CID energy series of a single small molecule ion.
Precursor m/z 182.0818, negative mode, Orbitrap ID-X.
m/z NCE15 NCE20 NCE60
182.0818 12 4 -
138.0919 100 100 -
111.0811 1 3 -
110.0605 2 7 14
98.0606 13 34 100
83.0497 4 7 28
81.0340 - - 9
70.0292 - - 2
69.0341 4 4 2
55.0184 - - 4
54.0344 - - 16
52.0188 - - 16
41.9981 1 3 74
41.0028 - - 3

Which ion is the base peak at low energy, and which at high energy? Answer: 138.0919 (C8H12NO-) and 98.0606 (C5H8NO-), respectively.
- Which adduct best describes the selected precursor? [M-H]-
- Which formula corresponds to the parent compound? C9H13NO3
- Assigned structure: OC(=O)C1(C(=O)NC2CC2)CCC1
